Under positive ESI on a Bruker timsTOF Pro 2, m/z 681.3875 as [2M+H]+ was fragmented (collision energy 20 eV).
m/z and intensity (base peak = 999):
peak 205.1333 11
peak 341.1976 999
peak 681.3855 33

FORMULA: C19H24N4O2
SMILES: Cc1ccc(CN2CCC(NC(=O)Cc3c(C)n[nH]c3C)C2=O)cc1
NAME: 2-(3,5-dimethyl-1H-pyrazol-4-yl)-N-{1-[(4-methylphenyl)methyl]-2-oxopyrrolidin-3-yl}acetamide
